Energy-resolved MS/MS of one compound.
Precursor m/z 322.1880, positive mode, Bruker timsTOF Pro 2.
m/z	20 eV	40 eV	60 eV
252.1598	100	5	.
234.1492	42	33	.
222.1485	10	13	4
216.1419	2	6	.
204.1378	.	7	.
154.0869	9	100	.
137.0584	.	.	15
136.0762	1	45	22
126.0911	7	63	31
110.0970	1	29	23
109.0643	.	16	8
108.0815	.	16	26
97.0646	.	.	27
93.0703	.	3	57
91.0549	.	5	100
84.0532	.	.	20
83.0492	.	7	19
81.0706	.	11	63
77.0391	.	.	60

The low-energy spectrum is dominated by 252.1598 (C14H22NO3+), the high-energy spectrum by 91.0549 (C7H7+).
Which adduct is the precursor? [M+H]+. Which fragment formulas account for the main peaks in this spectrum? 252.1598 C14H22NO3+; 234.1492 C14H20NO2+; 222.1485 C13H20NO2+; 154.0869 C8H12NO2+; 137.0584 C8H9O2+; 136.0762 C8H10NO+; 126.0911 C7H12NO+; 110.0970 C7H12N+. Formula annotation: C15H23N5O3. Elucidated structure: C1CN(C(=O)CC2(n3cnnn3)CCOCC2)C2C(O)CCC12.
